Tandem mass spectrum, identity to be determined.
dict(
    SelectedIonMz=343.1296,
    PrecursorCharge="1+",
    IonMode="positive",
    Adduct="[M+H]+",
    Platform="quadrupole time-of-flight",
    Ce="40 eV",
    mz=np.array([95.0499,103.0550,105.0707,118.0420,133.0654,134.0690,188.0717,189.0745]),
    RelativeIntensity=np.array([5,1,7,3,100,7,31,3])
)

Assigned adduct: [M+H]+. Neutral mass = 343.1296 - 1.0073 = 342.1223 Da.
Filtering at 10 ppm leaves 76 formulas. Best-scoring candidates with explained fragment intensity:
C11H18N8O3S +0.2 ppm, 100%
C15H19FN2O6 -1.1 ppm, 100%
C18H18N2O5 +2.2 ppm, 100%
C13H19ClN6O3 +4.7 ppm, 100%
Tied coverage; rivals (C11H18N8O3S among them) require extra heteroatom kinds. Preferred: C18H18N2O5, +2.2 ppm, RDBE 11.
Fragment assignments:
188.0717 C11H10NO2+, loss of C7H9NO3
95.0499 C6H7O+, loss of C12H12N2O4
In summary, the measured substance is COc1cccc(-c2cnc(CN3C(=O)OC4(CCCC4)C3=O)o2)c1, of composition C18H18N2O5.
